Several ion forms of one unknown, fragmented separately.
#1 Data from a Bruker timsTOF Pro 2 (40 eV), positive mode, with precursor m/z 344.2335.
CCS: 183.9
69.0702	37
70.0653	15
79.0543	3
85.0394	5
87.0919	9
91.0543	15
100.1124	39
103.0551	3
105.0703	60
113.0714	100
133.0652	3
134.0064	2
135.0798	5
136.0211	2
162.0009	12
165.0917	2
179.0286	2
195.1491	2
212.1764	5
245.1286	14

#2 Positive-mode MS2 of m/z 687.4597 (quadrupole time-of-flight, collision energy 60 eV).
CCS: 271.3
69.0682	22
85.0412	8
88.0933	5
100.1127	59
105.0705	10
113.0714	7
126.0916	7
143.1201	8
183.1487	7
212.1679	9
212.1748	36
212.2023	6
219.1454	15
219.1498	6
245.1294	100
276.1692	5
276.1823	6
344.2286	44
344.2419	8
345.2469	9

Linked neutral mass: 343.2262 from 344.2335 as [M+H]+, 343.2262 from 687.4597 as [2M+H]+
Q: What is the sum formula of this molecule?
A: C20H29N3O2
Q: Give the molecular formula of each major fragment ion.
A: from the [M+H]+ precursor, 113.0714 C5H9N2O+, 105.0703 C8H9+, 100.1124 C6H14N+, 91.0543 C7H7+, 69.0702 C5H9+
Q: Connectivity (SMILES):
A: CN(CC1CCC1)C(=O)NC1CCN(C(=O)CCc2ccccc2)C1
